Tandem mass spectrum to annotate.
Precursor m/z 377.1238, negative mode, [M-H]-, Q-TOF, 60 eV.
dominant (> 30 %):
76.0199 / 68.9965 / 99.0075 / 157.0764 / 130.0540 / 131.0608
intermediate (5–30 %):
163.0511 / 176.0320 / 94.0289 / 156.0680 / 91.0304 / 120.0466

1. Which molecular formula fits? C18H17F3N4O2
2. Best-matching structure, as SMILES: O=C(NCCCc1nc2ccccc2[nH]1)c1ccc(OCC(F)(F)F)nc1
